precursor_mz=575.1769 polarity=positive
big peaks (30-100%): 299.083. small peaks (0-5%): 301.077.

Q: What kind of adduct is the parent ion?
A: [2M+Na]+
Q: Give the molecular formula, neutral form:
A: C14H16N2O2S
Q: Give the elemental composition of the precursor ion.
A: C28H32N4NaO4S2+
Q: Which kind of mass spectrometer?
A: Bruker timsTOF Pro 2
Q: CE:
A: stepped 20/40/60 eV
Q: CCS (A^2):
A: 229.8
